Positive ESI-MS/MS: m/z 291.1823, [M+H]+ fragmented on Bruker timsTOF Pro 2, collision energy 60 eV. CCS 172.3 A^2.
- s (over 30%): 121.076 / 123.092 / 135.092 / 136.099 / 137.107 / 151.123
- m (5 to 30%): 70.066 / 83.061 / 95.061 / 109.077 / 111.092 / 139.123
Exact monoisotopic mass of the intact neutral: 290.1743. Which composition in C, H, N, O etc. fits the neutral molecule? C15H22N4O2. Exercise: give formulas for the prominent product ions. 151.123 C9H15N2+; 136.099 C8H12N2+; 135.092 C8H11N2+; 123.092 C7H11N2+; 121.076 C7H9N2+. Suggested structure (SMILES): CCc1nn(C)c(CC)c1CNC(=O)NCc1ccco1. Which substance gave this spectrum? 3-[(3,5-diethyl-1-methyl-1H-pyrazol-4-yl)methyl]-1-[(furan-2-yl)methyl]urea.
